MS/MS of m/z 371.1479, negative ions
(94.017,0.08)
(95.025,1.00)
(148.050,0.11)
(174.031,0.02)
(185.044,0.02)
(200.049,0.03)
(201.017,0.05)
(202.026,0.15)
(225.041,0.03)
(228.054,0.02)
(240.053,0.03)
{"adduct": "[M-H]-", "formula": "C17H20N6O4", "smiles": "N1(c2nc(OC)ccc2NC(=O)c2cc(O)ncn2)CCN(C(C)=O)CC1", "instrument": "Bruker timsTOF Pro 2", "collision_energy": "60 eV", "ccs": "194.2"}
